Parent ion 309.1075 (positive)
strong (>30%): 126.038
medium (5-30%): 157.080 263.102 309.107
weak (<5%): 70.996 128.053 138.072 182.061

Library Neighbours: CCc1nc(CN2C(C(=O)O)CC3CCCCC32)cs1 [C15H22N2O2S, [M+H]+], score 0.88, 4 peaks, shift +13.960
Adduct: [M+H]+
Neutral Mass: 308.0995
Candidate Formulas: C9H17ClN6O4 (+0.8 ppm), C15H17FN2O2S (+2.4 ppm), C17H15F3O2 (-7.1 ppm); 51 CHNOPSFCl formulas within 10 ppm
Formula: C15H17FN2O2S
Rdbe: 8
Groups: carboxylic acid; tertiary amine; benzene ring; thiazole; aryl fluoride
Smiles: CCc1nc(CN(C)C(C(=O)O)c2ccccc2F)cs1
Instrument: Bruker timsTOF Pro 2
Collision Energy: 20 eV
Ccs: 166.7
